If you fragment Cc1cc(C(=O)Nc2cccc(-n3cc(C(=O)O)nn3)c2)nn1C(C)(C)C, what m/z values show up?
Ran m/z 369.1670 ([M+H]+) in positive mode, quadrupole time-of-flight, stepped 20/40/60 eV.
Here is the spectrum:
strong (>30%): 109.041 [C5H5N2O+] 159.056 369.168 [C18H21N6O3+]
medium (5-30%): 104.050 [C7H6N+] 131.061 [C8H7N2+] 157.040 [C9H5N2O+] 185.036 200.083 [C11H10N3O+] 239.094 267.089 283.157 351.158 [C18H19N6O2+]
weak (<5%): 133.077 [C8H9N2+] 165.103 [C9H13N2O+] 172.088 [C10H10N3+] 241.109
